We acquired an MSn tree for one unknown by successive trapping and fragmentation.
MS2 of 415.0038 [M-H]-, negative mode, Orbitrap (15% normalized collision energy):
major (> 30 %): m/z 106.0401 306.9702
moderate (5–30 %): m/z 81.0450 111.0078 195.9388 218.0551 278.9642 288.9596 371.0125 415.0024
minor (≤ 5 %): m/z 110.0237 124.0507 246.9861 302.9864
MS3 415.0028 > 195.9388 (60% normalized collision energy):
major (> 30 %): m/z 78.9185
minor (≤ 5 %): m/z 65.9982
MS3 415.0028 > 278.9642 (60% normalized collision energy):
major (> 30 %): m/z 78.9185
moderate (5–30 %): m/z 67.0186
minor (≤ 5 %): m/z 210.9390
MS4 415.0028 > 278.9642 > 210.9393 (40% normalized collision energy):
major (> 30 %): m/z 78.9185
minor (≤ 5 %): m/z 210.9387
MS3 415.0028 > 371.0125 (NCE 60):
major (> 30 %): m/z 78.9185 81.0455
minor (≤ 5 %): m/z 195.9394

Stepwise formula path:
C17H12BrN4O4- -(CO2)-> C16H12BrN4O2-
{"formula": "C17H13BrN4O4", "smiles": "Cc1cc(C(=O)NN=Cc2cc(Br)ccc2OC(=O)c2ccco2)n[nH]1", "name": "4-bromo-2-[(E)-{2-[(3-methyl-1H-pyrazol-5-yl)carbonyl]hydrazinylidene}methyl]phenyl furan-2-carboxylate"}
